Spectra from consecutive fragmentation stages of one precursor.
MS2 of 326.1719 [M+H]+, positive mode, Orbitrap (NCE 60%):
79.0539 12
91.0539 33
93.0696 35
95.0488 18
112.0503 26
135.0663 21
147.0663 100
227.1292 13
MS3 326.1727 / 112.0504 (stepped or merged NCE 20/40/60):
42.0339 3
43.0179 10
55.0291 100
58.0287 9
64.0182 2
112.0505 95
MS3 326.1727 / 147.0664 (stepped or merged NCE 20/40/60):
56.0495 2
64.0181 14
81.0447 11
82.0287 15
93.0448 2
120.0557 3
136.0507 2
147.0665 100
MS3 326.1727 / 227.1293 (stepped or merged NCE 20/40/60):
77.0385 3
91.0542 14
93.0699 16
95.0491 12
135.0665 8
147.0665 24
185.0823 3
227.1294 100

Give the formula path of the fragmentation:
C16H20N7O+, minus C12H14N4 gives C4H6N3O+
C16H20N7O+, minus C9H13N3O gives C7H7N4+
C16H20N7O+, minus C3H5N3O gives C13H15N4+
Which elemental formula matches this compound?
C16H19N7O
Candidate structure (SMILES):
Cn1c(C2C(C3CC3)CCN2c2ncnn3cccc23)n[nH]c1=O
